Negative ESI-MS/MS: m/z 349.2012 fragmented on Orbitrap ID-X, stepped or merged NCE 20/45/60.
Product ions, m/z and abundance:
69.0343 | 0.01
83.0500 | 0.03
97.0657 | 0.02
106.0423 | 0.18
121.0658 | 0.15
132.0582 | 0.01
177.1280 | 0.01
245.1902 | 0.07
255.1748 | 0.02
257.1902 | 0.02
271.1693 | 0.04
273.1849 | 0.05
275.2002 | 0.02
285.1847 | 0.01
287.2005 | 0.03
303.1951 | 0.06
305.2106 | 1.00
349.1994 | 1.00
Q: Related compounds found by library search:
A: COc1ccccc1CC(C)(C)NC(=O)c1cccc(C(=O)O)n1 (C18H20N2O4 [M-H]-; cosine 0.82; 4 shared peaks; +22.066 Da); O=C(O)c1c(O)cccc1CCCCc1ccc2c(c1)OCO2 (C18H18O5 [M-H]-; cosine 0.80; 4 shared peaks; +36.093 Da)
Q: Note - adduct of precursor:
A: [M-H]-
Q: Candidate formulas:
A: C21H31FOS (+1.5 ppm), C13H27FN6O4 (+2.0 ppm), C20H30O5 (-2.4 ppm), C24H30S (+4.7 ppm); 12 CHNOPSFCl formulas within 5 ppm
Q: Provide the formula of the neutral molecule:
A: C20H30O5
Q: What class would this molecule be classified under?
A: Organoheterocyclic compounds / Naphthofurans
Q: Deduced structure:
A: CC1C2=CC(=O)OC2(O)CC2C1C(O)CC1C(C)(CO)CCCC21C
